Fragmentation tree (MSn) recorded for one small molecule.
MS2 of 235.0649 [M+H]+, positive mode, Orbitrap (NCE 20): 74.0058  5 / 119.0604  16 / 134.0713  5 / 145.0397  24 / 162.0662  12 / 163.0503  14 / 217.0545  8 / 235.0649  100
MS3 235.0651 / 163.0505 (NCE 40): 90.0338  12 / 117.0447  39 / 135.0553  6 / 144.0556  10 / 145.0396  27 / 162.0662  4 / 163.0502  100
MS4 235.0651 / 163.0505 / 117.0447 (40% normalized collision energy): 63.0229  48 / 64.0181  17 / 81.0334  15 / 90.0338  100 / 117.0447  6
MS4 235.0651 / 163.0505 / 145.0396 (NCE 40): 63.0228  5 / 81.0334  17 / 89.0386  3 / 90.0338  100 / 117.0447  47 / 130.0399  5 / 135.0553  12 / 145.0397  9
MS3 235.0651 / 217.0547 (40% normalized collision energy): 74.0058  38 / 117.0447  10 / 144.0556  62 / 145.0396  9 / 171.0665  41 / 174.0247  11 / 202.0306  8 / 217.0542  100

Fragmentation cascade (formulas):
C10H11N4OS+, minus H2O gives C10H9N4S+
{"formula": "C10H10N4OS", "smiles": "CSc1nc(=O)c(-c2ccccc2N)n[nH]1"}
